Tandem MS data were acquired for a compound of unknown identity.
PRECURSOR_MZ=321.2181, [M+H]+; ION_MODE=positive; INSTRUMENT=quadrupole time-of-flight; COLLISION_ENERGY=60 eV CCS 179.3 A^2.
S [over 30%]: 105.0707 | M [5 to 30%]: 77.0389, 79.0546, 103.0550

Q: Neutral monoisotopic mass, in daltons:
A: 320.2100
Q: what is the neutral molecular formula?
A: C18H28N2O3
Q: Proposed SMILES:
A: Cc1ccccc1C(CC(C)C)NC(=O)N1CCOC(CO)C1
